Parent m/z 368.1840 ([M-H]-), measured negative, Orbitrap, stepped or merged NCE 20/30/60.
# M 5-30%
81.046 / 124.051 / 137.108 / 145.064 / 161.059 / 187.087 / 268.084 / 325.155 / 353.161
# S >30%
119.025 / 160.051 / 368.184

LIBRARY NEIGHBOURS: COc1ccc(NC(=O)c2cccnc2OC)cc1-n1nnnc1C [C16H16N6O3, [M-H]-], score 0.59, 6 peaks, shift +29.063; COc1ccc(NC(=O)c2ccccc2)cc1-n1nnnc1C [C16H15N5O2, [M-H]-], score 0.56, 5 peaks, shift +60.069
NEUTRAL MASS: 369.1913
FORMULA: C18H23N7O2
FRAGMENTS: 353.161 C17H19N7O2-; 160.051 C8H6N3O-; 145.064 C8H7N3-; 137.108 C8H13N2-; 124.051 C5H6N3O-; 81.046 C4H5N2-
NEUTRAL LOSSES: CH3 (a methyl radical) to 353.161
SMILES: COc1ccc(NC(=O)c2cnn(C(C)(C)C)c2C)cc1-n1nnnc1C
